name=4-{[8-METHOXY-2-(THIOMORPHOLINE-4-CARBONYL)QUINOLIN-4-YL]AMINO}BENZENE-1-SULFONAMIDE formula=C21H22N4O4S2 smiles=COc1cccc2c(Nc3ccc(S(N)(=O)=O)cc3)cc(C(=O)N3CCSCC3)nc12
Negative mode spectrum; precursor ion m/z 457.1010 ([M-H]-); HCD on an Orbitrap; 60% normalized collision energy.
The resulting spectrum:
77.9650;18 "NO2S-"
79.9807;5 "H2NO2S-"
233.0711;7
234.0789;18
235.0868;24
249.0902;53
304.1082;6 "C18H14N3O2-"
312.0438;100 "C15H10N3O3S-"
313.0517;71
314.0595;21 "C15H12N3O3S-"
318.1128;7
328.0375;11
328.0754;18 "C16H14N3O3S-"
340.0751;7 "C17H14N3O3S-"
381.0651;5 "C18H13N4O4S-"
383.0808;17 "C18H15N4O4S-"
